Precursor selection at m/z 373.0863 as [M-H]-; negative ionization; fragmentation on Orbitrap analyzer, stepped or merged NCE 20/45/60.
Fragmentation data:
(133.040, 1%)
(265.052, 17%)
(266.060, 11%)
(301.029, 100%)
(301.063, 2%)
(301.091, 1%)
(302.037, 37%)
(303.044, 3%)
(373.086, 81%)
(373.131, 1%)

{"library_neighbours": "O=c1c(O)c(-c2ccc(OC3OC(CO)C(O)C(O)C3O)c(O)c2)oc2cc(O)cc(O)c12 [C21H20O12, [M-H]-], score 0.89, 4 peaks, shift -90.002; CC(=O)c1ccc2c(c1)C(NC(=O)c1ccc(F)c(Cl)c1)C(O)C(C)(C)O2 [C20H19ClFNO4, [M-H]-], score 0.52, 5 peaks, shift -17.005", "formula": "C18H16ClFN4O2", "groups": "aniline nitrogen, benzene ring, pyrimidine, aryl fluoride, aryl chloride", "smiles": "c1c(OC2CCOC2)c(N)cc2c(Nc3ccc(F)c(Cl)c3)ncnc12"}
